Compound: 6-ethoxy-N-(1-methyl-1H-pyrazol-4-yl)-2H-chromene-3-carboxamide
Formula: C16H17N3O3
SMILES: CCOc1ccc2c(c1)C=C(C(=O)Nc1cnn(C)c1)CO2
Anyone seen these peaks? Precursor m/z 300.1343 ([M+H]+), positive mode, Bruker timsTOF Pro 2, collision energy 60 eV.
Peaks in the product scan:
(175.0760,34)
(147.0445,1000)
(131.0494,54)
(124.0509,111)
(119.0499,213)
(118.0416,81)
(108.0555,29)
(103.0545,67)
(96.0561,46)
(91.0548,512)
(81.0454,24)
(77.0392,64)
CCS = 182.8
